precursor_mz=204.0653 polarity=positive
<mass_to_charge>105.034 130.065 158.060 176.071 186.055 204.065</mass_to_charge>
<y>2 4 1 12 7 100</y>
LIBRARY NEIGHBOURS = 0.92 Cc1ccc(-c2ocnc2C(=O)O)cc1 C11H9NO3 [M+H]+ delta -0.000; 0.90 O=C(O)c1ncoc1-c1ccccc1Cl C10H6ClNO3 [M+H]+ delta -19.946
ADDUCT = [M+H]+
FORMULA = C11H9NO3
FRAGMENTS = 186.055 C11H8NO2+; 176.071 C10H10NO2+; 130.065 C9H8N+
NEUTRAL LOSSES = H2O (water) to 186.055; CO (carbon monoxide) to 176.071
SMILES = Cc1nc(C(=O)O)c(-c2ccccc2)o1
INSTRUMENT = Orbitrap ID-X
COLLISION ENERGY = 20% (normalized)
